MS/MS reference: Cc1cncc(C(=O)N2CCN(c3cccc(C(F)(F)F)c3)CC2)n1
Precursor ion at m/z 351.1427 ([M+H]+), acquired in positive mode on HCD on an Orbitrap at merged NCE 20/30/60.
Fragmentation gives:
peak_mz,Abund
111.0550,100
164.0818,67
351.1426,64
308.1008,37
66.0335,22
331.1364,17
190.0975,15
93.0444,13
120.0553,9
188.0681,4
333.1323,4
